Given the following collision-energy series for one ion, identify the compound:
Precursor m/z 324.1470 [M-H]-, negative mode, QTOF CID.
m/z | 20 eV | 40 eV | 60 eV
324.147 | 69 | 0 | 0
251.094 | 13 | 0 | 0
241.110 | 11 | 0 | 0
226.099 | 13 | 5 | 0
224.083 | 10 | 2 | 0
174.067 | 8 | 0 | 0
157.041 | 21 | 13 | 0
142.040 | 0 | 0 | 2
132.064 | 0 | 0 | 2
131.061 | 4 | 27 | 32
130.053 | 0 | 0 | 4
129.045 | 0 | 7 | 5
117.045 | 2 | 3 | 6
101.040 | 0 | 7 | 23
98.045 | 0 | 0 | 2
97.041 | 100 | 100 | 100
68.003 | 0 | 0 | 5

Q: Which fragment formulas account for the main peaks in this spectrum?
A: 226.099 C13H12N3O-; 157.041 C9H5N2O-; 131.061 C8H7N2-; 97.041 C4H5N2O-
Q: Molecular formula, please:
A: C17H19N5O2
Q: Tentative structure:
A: CCc1nc(C2CCCN2C(=O)Cc2n[nH]c3ccccc23)no1
